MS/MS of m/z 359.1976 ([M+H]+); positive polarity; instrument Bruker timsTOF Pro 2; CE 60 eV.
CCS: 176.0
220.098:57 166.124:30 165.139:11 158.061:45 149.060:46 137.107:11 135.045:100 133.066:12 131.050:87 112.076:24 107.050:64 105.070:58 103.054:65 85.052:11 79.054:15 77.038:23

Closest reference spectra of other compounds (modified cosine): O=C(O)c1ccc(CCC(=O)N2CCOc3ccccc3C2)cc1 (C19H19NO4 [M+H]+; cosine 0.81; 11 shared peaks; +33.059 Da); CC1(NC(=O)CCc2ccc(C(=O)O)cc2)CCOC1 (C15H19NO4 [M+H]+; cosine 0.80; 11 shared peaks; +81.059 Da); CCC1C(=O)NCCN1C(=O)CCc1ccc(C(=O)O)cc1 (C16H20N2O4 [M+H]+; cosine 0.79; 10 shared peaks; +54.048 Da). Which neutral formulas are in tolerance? C13H23F5N6 (-0.3 ppm), C16H33F2O2PS (-1.0 ppm), C13H26N8O2S (+1.1 ppm), C20H26N2O4 (+3.0 ppm), C21H27FN2S (+6.8 ppm); 54 CHNOPSFCl formulas within 10 ppm. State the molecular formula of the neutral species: C20H26N2O4. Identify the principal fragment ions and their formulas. 135.045 C8H7O2+; 131.050 C9H7O+; 103.054 C8H7+. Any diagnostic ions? 77.038 = phenyl. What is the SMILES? CC1(C)CN(C(=O)C2CC2)CCN1C(=O)CCc1ccc(C(=O)O)cc1.
